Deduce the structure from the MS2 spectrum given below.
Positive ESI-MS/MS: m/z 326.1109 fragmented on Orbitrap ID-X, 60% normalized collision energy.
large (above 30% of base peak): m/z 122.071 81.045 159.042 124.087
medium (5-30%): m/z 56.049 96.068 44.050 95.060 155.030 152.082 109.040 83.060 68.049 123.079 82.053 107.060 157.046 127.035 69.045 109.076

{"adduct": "[M+H]+", "neutral_mass": "325.1038", "precursor_ion": "C15H15F3N3O2+", "fragments": "159.042 C8H6F3+; 124.087 C6H10N3+; 122.071 C6H8N3+; 81.045 C4H5N2+; 56.049 C3H6N+", "formula": "C15H14F3N3O2", "rdbe": "9", "groups": "amide; alcohol; benzene ring; imidazole; trifluoromethyl", "smiles": "O=C(C(O)c1cccc(C(F)(F)F)c1)N1CCn2ccnc2C1"}
